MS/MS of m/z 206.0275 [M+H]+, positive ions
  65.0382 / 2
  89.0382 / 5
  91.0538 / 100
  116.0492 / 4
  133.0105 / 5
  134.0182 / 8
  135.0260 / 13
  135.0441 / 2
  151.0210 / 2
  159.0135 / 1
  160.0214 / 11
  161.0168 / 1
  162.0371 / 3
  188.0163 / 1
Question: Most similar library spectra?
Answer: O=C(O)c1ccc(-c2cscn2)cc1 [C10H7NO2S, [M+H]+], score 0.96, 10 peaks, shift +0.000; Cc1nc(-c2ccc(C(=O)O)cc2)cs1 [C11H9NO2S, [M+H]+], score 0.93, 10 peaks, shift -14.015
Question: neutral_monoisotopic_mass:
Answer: 205.0197
Question: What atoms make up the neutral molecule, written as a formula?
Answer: C10H7NO2S
Question: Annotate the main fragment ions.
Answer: 160.0214 C9H6NS+; 89.0382 C7H5+
Question: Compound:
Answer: 3-(1,3-thiazol-4-yl)benzoic acid
Question: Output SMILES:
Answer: O=C(O)c1cccc(-c2cscn2)c1
Question: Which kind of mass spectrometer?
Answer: Orbitrap ID-X
Question: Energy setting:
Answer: 60% (normalized)
